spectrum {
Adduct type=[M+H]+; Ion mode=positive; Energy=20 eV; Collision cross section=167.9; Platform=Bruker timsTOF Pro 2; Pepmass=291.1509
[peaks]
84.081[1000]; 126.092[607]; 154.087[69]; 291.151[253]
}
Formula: C16H19FN2O2
Smiles: CC(=O)N1CCC(C)(C(=O)N2CCc3c(F)cccc32)C1
Name: 1-[3-(4-fluoro-2,3-dihydro-1H-indole-1-carbonyl)-3-methylpyrrolidin-1-yl]ethan-1-one
